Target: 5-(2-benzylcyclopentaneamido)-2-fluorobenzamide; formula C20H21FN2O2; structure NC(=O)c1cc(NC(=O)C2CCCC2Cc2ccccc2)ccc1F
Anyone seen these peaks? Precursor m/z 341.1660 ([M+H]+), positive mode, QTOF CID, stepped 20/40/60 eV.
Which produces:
341.1665	488
324.1398	446
187.1123	69
159.1174	228
138.0353	68
117.0705	68
91.0545	999
81.0700	118
CCS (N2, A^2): 179.6
